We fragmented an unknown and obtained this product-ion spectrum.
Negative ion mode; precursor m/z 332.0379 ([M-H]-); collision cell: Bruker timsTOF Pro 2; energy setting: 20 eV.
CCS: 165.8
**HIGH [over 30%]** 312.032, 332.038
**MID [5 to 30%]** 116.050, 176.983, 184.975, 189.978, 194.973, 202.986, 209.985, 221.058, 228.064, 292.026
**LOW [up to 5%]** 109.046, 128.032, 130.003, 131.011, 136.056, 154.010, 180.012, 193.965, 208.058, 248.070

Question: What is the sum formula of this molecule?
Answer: C14H11F4NO2S
Question: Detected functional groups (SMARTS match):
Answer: sulfonamide, benzene ring, aryl fluoride
Question: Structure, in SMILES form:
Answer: O=S(=O)(NCCc1ccccc1F)c1ccc(F)c(F)c1F
